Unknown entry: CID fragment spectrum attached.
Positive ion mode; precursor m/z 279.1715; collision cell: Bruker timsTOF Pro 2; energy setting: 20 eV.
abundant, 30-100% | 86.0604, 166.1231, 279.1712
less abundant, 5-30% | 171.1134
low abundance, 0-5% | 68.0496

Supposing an [M+H]+ ion, M works out to 279.1715 - 1.0073 = 278.1642 Da.
Exam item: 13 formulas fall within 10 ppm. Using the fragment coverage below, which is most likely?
C8H22N8OS +1.8 ppm, 100%
C15H22N2O3 +4.2 ppm, 100%
C9H23N6O2P +8.0 ppm, 100%
Parsimony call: C15H22N2O3 (+4.2 ppm, RDBE 6) beats C8H22N8OS, which covers the fragments equally but needs more heteroatom kinds.
Annotated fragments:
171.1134 C8H15N2O2+, loss of C7H8O
166.1231 C10H16NO+, loss of C5H7NO2
86.0604 C4H8NO+, loss of C11H15NO2
For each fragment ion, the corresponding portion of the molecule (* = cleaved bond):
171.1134 *C(C)CNC(=O)C1CC(O)CN1
166.1231 *NCC(C)Oc1ccc(C)cc1
86.0604 *C1CC(O)CN1
The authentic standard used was 4-hydroxy-N-[2-(4-methylphenoxy)propyl]pyrrolidine-2-carboxamide, C15H22N2O3, SMILES Cc1ccc(OC(C)CNC(=O)C2CC(O)CN2)cc1.
